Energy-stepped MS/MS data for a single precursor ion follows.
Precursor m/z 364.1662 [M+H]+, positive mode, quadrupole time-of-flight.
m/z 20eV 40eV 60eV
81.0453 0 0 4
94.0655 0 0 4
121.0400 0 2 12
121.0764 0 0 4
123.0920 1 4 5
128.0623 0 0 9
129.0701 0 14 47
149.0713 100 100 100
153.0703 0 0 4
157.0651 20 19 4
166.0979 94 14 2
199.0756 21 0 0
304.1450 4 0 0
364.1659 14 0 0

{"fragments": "199.0756 C13H11O2+; 166.0979 C8H12N3O+; 149.0713 C8H9N2O+; 129.0701 C10H9+; 121.0400 C6H5N2O+", "formula": "C21H21N3O3", "smiles": "O=C(O)CC(NC(=O)c1cnn2c1CCCC2)c1ccc2ccccc2c1"}
